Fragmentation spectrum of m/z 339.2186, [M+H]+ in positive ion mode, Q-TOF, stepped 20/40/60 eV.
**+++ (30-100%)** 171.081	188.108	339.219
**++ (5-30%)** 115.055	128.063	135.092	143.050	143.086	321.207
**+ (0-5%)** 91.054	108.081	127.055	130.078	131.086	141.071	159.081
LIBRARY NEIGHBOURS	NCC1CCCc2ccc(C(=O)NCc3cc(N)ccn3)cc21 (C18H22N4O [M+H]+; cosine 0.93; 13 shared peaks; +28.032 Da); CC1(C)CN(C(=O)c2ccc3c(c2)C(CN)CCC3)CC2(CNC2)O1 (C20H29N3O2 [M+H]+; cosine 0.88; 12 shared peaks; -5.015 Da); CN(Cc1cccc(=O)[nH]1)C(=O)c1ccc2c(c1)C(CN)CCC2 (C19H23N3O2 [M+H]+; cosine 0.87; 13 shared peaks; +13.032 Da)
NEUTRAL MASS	338.2107
FORMULA	C20H26N4O
GROUPS	amide, primary amine, benzene ring, pyridine
SMILES	CN(C)c1ccnc(CNC(=O)c2ccc3c(c2)C(CN)CCC3)c1
